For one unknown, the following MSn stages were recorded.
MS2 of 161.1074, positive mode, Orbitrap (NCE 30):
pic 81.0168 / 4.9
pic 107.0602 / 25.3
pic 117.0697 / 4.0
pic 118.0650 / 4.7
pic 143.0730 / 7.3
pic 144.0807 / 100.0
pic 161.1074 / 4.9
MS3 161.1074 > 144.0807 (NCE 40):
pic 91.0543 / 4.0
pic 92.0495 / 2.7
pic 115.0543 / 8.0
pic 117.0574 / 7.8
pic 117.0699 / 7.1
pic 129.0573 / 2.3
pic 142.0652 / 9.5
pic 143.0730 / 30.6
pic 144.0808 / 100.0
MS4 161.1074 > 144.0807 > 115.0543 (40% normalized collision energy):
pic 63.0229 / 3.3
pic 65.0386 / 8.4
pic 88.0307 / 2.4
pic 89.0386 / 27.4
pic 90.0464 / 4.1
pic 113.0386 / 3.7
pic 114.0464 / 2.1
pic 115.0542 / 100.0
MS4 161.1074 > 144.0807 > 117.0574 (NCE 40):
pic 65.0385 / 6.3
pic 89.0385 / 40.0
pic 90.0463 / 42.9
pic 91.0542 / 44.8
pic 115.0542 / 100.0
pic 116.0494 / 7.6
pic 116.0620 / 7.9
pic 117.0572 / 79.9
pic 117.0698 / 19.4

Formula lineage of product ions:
C10H13N2+ -(H3N)-> C10H10N+ -(CH3N)-> C9H7+
C10H13N2+ -(H3N)-> C10H10N+ -(C2H3)-> C8H7N+
{"adduct": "[M+H]+", "formula": "C10H12N2", "class": "Organic nitrogen compounds > Organonitrogen compounds > Amines", "np_class": "Alkaloids / Nicotinic acid alkaloids / Pyridine alkaloids", "name": "Anatabine", "smiles": "C1=CCC(c2cccnc2)NC1", "main_family": "Solanaceae"}
